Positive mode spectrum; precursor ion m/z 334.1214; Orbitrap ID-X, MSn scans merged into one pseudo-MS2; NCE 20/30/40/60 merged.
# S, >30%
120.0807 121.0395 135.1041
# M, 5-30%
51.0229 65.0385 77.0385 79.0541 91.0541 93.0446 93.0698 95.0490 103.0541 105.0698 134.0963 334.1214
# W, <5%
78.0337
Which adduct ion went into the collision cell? [M+H]+
Formulas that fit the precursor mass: C19H15F4N (+0.2 ppm), C16H19N3O3S (-1.8 ppm), C14H13F2N7O (-2.5 ppm), C16H22ClF2NS (+3.5 ppm); 35 CHNOPSFCl formulas within 5 ppm
Formula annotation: C16H19N3O3S
Ion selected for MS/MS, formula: C16H20N3O3S+
Annotate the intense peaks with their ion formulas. 135.1041 C9H13N+, 134.0963 C9H12N+, 121.0395 C6H5N2O+, 120.0807 C8H10N+, 105.0698 C8H9+, 93.0698 C7H9+, 91.0541 C7H7+, 77.0385 C6H5+
The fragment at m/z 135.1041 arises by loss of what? C7H7N2O3S
Common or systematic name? 2-[2,5-dimethyl(methylsulfonyl)anilino]-N-(3-pyridinyl)acetamide
Structure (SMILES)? Cc1ccc(C)c(N(CC(=O)Nc2cccnc2)S(C)(=O)=O)c1
